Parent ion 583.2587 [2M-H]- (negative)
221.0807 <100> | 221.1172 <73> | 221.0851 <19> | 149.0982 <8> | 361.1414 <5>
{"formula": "C17H16N4O", "groups": "amide, benzene ring, pyridine, pyrazole", "smiles": "O=C(Nc1cc(CCc2ccccc2)n[nH]1)c1ccccn1", "instrument": "Bruker timsTOF Pro 2", "collision_energy": "20/40 eV combined", "ccs": "234.6"}
